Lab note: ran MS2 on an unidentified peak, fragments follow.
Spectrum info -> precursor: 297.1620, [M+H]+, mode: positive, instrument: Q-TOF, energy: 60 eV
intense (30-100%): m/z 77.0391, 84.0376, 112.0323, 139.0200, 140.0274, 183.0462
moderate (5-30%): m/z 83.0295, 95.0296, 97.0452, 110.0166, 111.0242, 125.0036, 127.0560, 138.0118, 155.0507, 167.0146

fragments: 183.0462 C9H8FO3+, 140.0274 C7H5FO2+, 139.0200 C7H4FO2+, 112.0323 C6H5FO+, 77.0391 C6H5+
formula: C15H21FN2O3
groups: amide; methoxy; primary amine; benzene ring; piperidine; aryl fluoride
smiles: NCC1CCCCN1C(=O)c1cc(OC)c(OC)cc1F
name: 1-[1-(2-fluoro-4,5-dimethoxybenzoyl)piperidin-2-yl]methanamine
